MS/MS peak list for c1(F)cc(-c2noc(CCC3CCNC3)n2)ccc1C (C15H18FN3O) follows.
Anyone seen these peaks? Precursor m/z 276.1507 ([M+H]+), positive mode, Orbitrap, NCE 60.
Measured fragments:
m/z:82.0648; abundance:100,
m/z:80.0492; abundance:6,
m/z:67.0414; abundance:5,
m/z:55.0541; abundance:2
